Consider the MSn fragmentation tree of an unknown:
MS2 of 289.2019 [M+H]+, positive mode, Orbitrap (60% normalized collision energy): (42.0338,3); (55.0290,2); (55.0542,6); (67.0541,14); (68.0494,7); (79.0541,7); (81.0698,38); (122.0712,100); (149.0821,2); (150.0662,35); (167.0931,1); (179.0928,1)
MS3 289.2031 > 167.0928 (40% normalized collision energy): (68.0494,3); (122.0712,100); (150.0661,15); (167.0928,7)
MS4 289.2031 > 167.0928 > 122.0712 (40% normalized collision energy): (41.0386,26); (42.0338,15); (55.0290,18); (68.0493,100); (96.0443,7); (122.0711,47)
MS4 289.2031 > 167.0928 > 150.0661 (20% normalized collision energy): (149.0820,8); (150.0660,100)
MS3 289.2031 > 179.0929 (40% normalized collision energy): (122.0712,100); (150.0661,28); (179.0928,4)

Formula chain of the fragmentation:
C16H25N4O+ -(C9H14)-> C7H11N4O+ -(CH3NO)-> C6H8N3+
C16H25N4O+ -(C9H14)-> C7H11N4O+ -(H3N)-> C7H8N3O+
C16H25N4O+ -(C8H14)-> C8H11N4O+
formula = C16H24N4O
smiles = O=C(NC1CC1C1CCCCC1)C1CCCn2ncnc21
